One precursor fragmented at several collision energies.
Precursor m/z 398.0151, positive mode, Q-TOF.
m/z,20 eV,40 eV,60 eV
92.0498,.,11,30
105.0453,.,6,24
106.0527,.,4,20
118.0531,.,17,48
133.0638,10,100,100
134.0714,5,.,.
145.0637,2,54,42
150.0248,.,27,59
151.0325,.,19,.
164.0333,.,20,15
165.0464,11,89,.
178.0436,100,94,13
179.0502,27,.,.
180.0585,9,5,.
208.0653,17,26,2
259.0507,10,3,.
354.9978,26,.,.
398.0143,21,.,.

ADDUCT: [M+H]+
FRAGMENTS: 208.0653 C8H10N5S+; 92.0498 C6H6N+
FORMULA: C14H12ClN5O3S2
SMILES: CSc1nnnn1-c1cccc(NS(=O)(=O)c2cccc(Cl)c2O)c1
NAME: 3-chloro-2-hydroxy-N-{3-[5-(methylsulfanyl)-1H-1,2,3,4-tetrazol-1-yl]phenyl}benzene-1-sulfonamide
